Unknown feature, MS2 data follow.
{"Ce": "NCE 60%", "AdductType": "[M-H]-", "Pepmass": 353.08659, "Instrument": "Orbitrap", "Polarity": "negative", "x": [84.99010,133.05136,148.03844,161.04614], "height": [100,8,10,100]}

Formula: C15H13F3N4O3
Smiles: Cc1noc2ncnc(NC(CO)c3ccccc3OC(F)(F)F)c12
